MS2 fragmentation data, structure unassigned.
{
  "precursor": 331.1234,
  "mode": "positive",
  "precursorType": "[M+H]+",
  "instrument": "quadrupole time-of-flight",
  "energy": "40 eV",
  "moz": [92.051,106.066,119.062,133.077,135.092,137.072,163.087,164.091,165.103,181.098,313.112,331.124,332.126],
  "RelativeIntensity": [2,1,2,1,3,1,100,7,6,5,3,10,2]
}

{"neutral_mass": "330.1150", "precursor_ion": "C16H19N4O2S+", "fragments": "313.112 C16H17N4OS+; 165.103 C9H13N2O+; 163.087 C9H11N2O+; 135.092 C8H11N2+", "formula": "C16H18N4O2S", "smiles": "N(C(=O)c1cc(N2CCOCC2)ccn1)c1nc(C2CC2)cs1"}
